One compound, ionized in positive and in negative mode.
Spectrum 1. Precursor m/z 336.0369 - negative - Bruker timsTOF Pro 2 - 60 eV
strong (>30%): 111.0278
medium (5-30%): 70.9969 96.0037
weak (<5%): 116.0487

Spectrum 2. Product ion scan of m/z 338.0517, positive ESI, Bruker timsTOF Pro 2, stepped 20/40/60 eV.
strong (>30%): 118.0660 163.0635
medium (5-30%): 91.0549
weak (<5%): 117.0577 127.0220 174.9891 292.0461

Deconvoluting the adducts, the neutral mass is 337.0442 from 336.0369 as [M-H]-; 337.0444 from 338.0517 as [M+H]+.
What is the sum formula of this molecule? C15H15NO4S2
What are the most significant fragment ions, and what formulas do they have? from the [M-H]- precursor, 111.0278 C6H7S-, 96.0037 C5H4S-
Give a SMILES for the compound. Cc1cc(S(=O)(=O)N2c3ccccc3CC2C(=O)O)sc1C
Which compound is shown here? 1-[(4,5-dimethylthiophen-2-yl)sulfonyl]-2,3-dihydro-1H-indole-2-carboxylic acid
